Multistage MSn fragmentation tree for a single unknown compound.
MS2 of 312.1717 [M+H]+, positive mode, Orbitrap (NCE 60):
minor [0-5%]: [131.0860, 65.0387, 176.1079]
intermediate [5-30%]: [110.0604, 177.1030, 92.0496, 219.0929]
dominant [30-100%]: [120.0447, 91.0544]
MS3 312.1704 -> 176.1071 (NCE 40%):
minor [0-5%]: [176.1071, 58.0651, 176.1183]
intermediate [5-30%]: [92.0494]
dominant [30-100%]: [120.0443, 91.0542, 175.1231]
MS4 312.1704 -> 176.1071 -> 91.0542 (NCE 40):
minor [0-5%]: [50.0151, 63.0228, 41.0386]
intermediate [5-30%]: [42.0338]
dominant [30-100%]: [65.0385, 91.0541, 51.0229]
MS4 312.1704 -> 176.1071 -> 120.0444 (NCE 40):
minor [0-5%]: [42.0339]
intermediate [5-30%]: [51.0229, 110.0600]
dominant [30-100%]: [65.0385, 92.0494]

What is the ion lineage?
C18H22N3O2+ -(C7H8N2O)-> C11H14NO+ -(C4H7NO)-> C7H7+
C18H22N3O2+ -(C7H8N2O)-> C11H14NO+ -(C4H8)-> C7H6NO+
Composition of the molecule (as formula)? C18H21N3O2. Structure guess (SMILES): Cc1ccc(C(=O)NCCCNC(=O)Cc2ccccc2)cn1.
